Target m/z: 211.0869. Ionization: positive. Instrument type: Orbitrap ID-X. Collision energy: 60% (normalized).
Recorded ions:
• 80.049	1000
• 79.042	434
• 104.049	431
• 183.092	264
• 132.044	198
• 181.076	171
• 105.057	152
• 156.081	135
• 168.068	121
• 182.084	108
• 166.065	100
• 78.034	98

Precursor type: [M+H]+. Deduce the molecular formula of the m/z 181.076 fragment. C12H9N2+. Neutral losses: CO (carbon monoxide) to 183.092; CH2O (formaldehyde) to 181.076. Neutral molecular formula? C13H10N2O. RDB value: 10. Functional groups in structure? ketone, pyridine. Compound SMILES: O=C(C=Cc1cccnc1)c1ccncc1.
